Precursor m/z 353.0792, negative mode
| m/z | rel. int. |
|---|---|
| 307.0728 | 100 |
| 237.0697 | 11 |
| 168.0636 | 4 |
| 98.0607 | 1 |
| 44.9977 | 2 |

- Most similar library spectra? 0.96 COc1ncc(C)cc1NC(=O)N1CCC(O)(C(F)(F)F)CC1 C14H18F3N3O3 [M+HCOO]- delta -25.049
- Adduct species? [M+HCOO]-
- Neutral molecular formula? C12H15F3N2O2S
- NEUTRAL_LOSSES: CH2O2 (formic acid from the adduct) to 307.0728
- Putative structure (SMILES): Cc1cscc1NC(=O)N1CCC(O)(C(F)(F)F)CC1
- Instrument: Orbitrap ID-X
- CE: NCE 15
